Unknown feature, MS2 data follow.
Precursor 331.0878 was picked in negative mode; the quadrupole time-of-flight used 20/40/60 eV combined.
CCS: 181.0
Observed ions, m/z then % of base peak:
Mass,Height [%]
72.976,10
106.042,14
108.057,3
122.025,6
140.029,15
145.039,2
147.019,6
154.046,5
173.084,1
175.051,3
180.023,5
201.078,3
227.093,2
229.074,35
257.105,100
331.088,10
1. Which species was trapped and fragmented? [M-H]-
2. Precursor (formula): C15H15N4O3S-
3. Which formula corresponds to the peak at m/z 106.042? C5H4N3-
4. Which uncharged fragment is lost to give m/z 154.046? C9H7NO3
5. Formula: C15H16N4O3S
6. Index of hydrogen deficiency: 10
7. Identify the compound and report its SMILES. Cc1cc(N)nc(SCC(=O)Nc2ccc3c(c2)OCCO3)n1
